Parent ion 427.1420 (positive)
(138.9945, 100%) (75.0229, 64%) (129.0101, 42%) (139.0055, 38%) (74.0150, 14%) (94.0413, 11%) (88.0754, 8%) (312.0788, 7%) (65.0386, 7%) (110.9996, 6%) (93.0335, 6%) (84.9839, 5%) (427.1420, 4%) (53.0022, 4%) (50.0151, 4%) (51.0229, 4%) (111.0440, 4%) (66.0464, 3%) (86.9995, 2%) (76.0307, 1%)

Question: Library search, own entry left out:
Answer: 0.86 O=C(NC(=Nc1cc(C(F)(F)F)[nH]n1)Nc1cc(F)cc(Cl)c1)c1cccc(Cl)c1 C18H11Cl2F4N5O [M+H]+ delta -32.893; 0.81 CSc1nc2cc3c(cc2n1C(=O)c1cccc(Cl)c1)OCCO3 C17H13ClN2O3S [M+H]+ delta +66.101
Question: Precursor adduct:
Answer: [M+H]+
Question: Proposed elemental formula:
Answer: C23H23ClN2O4
Question: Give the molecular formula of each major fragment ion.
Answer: 312.0788 C18H15ClNO2+; 138.9945 C7H4ClO+; 110.9996 C6H4Cl+; 93.0335 C6H5O+; 88.0754 C4H10NO+; 75.0229 C6H3+; 74.0150 C6H2+; 53.0022 C3HO+
Question: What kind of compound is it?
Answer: Organoheterocyclic compounds > Indoles and derivatives > Benzoylindoles
Question: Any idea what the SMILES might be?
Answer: COc1ccc2c(c1)c(CC(=O)N1CCOCC1)c(C)n2C(=O)c1ccc(Cl)cc1
Question: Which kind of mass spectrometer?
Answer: Orbitrap ID-X, MSn scans merged into one pseudo-MS2
Question: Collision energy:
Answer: stepped or merged NCE 20/30/40/60
